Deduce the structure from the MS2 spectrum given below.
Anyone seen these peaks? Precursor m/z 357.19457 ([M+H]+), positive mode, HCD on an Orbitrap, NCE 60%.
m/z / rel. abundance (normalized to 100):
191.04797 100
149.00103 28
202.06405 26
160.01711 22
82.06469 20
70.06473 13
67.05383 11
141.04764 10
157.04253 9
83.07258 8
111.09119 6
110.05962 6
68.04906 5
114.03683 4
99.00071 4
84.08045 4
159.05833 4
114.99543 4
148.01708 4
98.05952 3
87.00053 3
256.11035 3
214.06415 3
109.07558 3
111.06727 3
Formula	C16H28N4O3S
Smiles	CCC(C)NC(=O)C1CCN(S(=O)(=O)c2cn(C(C)C)cn2)CC1
Name	N-(BUTAN-2-YL)-1-{[1-(PROPAN-2-YL)-1H-IMIDAZOL-4-YL]SULFONYL}PIPERIDINE-4-CARBOXAMIDE
